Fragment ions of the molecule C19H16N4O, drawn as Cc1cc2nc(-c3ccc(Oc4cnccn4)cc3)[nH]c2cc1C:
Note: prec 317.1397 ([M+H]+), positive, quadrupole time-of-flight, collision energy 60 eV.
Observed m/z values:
273.114 100 C17H13N4+
221.108 67 C15H13N2+
246.103 55
77.039 49 C6H5+
222.115 45 C15H14N2+
91.055 45
207.092 44 C14H11N2+
247.110 43
120.081 42
232.088 27
93.071 27
205.077 27 C14H9N2+
209.108 24 C14H13N2+
206.084 23 C14H10N2+
220.099 23 C15H12N2+
219.092 22 C15H11N2+
210.115 19 C14H14N2+
195.093 14 C13H11N2+
121.040 11
104.050 10
